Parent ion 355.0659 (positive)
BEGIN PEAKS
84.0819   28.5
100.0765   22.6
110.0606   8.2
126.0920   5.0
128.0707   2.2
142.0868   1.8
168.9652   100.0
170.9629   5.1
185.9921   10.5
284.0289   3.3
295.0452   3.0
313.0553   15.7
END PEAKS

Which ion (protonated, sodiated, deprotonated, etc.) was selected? [M+H]+. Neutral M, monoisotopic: 354.0579. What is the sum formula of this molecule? C15H19BrN2O3. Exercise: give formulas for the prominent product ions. 168.9652 C7H6Br+; 100.0765 C5H10NO+; 84.0819 C5H10N+. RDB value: 7. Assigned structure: CC(=O)N1CCCC(O)(C(=O)NCc2ccccc2Br)C1. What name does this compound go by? 1-acetyl-N-[(2-bromophenyl)methyl]-3-hydroxypiperidine-3-carboxamide. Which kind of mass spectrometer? Bruker timsTOF Pro 2. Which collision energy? 40 eV. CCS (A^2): 238.4.
